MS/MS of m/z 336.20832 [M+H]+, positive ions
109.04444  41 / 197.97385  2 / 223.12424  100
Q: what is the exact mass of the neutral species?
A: 335.2009
Q: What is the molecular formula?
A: C18H26FN3O2
Q: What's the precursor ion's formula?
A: C18H27FN3O2+
Q: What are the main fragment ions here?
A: 223.12424 C12H16FN2O+, 109.04444 C7H6F+
Q: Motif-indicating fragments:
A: 109.04444 = fluorobenzyl
Q: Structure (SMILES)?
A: CCC(CC)NC(=O)NCC1CC(=O)N(Cc2ccc(F)cc2)C1
Q: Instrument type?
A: Orbitrap ID-X
Q: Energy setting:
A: NCE 20
